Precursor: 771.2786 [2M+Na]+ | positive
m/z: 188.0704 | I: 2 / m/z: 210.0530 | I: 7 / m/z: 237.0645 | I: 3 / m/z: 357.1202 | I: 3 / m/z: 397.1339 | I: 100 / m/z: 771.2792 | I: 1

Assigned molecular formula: C20H20F2N2O3
Q: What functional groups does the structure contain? amide, lactam, benzene ring
Any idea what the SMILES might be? CC(NC(=O)c1ccccc1N1CCCC1=O)c1ccccc1OC(F)F
Instrument: Bruker timsTOF Pro 2
Which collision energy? stepped 20/40/60 eV
Collision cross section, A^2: 265.3
